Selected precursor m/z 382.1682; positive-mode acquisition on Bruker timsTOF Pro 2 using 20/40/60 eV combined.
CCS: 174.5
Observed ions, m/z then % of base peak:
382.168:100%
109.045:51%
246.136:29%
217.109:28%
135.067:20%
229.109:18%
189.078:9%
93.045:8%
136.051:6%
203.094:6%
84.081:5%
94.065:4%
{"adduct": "[M+H]+", "formula": "C20H20FN5O2", "groups": "amide; benzene ring; piperidine; pyrimidine; aryl fluoride", "name": "2-(4-fluorophenyl)-1-{3-[3-(4-methylpyrimidin-2-yl)-1,2,4-oxadiazol-5-yl]piperidin-1-yl}ethan-1-one", "smiles": "Cc1ccnc(-c2noc(C3CCCN(C(=O)Cc4ccc(F)cc4)C3)n2)n1"}
